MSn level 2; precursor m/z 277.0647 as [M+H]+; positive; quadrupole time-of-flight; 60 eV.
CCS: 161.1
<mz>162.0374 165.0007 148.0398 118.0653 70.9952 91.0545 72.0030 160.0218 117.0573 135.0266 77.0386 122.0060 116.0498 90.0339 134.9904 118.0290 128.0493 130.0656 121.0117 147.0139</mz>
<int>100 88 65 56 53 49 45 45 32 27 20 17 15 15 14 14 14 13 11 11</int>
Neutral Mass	276.0569
Formula	C13H12N2O3S
Diagnostic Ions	77.0386 = phenyl
Smiles	c1(C(=O)NC)sc(-c2ccc3c(c2)OCO3)nc1C
Name	2-(1,3-dioxaindan-5-yl)-N,4-dimethyl-1,3-thiazole-5-carboxamide
